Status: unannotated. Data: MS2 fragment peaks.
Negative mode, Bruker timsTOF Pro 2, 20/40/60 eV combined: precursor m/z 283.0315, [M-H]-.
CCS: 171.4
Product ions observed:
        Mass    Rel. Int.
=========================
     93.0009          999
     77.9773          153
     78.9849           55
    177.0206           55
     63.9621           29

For [M-H]- the neutral molecule weighs 283.0315 + 1.0073 = 284.0388.
Of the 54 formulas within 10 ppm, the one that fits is C12H13ClN2O2S (+0.5 ppm, RDBE 7).
Reading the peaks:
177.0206 C9H6ClN2-, loss of C3H6O2S
93.0009 C2H5O2S-, loss of C10H7ClN2
78.9849 CH3O2S-, loss of C11H9ClN2
Everything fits 6-chloro-N-(2-methanesulfonylethyl)quinolin-4-amine, C12H13ClN2O2S, SMILES CS(=O)(=O)CCNc1ccnc2ccc(Cl)cc12.
